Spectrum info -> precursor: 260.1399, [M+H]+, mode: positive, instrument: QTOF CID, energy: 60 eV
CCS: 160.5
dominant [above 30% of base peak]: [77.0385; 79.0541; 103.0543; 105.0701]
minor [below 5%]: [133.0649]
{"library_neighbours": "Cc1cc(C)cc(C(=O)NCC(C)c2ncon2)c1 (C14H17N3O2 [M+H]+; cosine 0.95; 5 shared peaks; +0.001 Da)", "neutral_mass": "259.1321", "formula": "C14H17N3O2", "fragments": "133.0649 C9H9O+, 105.0701 C8H9+, 103.0543 C8H7+, 77.0385 C6H5+", "smiles": "Cc1cc(C)cc(C(=O)N(C)CCc2ncon2)c1"}
